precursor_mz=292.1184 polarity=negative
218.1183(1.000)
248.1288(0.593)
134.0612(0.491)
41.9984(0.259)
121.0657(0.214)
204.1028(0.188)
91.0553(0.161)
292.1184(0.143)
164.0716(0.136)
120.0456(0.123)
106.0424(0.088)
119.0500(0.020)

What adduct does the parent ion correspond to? [M-H]-
Mass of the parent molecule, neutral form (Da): 293.1263
Which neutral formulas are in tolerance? C13H21F2NO2S (-1.5 ppm), C15H19NO5 (-2.2 ppm), C10H19F4NO4 (+2.2 ppm); 10 CHNOPSFCl formulas within 5 ppm
Chemical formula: C15H19NO5
Structure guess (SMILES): COc1cc(C)c(C(=O)NCC2CCCO2)cc1C(=O)O
Instrument: Orbitrap ID-X, MSn scans merged into one pseudo-MS2
Collision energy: NCE 15/20/40/60 merged
